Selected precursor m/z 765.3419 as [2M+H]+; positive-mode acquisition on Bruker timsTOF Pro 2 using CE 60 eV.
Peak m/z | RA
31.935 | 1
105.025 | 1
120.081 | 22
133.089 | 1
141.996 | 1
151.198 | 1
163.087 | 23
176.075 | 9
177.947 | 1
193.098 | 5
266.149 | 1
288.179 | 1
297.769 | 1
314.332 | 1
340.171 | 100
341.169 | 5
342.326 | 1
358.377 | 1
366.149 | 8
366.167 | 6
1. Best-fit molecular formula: C17H26N4O4S
2. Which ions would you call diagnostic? 120.081 = phenylalanine immonium
3. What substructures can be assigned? amide, sulfonamide, urea, benzene ring, piperidine
4. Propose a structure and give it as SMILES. CCS(=O)(=O)N1CCC(NC(=O)C(Cc2ccccc2)NC(N)=O)CC1
